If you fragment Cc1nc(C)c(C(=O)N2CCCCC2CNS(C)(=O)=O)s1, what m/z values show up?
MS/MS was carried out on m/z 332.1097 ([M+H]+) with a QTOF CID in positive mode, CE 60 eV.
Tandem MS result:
- Intense: 112.022, 141.103, 70.996, 140.017
- Moderate: 96.082, 84.081, 114.038, 139.087
- Faint: 73.011, 113.108, 98.097, 79.055
